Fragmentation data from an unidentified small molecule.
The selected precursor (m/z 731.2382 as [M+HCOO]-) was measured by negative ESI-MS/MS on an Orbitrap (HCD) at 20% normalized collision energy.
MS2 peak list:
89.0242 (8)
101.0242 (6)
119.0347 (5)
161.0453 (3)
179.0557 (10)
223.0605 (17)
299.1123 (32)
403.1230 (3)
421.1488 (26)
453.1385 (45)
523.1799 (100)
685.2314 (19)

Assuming [M+HCOO]-, what neutral mass results? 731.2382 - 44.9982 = 686.2400 Da.
591 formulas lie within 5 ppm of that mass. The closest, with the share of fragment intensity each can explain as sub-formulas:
C29H32F6N8O5 0.0 ppm, 100%
C34H36Cl2N10O2 0.0 ppm, 100%
C38H45Cl2FO4S 0.0 ppm, 100%
C35H33F3N8O2S +0.1 ppm, 100%
C31H42O17 -3.2 ppm, 100%
Equal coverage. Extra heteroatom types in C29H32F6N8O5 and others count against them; C31H42O17 stands (-3.2 ppm, RDBE 11).
Explaining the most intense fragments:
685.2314 C31H41O17-, loss of formic acid from the adduct (CH2O2)
523.1799 C25H31O12-, loss of C7H12O7
453.1385 C21H25O11-, loss of C11H18O8
421.1488 C21H25O9-, loss of C11H18O10
299.1123 C14H19O7-, loss of C18H24O12
223.0605 C11H11O5-, loss of C21H32O14
179.0557 C6H11O6-, loss of C26H32O13
Bond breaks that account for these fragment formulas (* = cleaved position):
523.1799 *OC1OC=C(C(=O)OC)C(CC(=O)OCC2OC(OCCc3ccc(O)cc3)C(O)C(O)C2O)C1=CC
453.1385 *OC=C(C(=O)OC)C(*)CC(=O)OCC1OC(OCCc2ccc(O)cc2)C(O)C(O)C1O
299.1123 *OCC1OC(OCCc2ccc(O)cc2)C(O)C(O)C1O
179.0557 *OC1OC(CO)C(O)C(O)C1O
NPClassifier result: Terpenoids / Monoterpenoids / Secoiridoid monoterpenoids
Matched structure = Nuezhenide, C31H42O17, CC=C1C(OC2OC(CO)C(O)C(O)C2O)OC=C(C(=O)OC)C1CC(=O)OCC1OC(OCCc2ccc(O)cc2)C(O)C(O)C1O
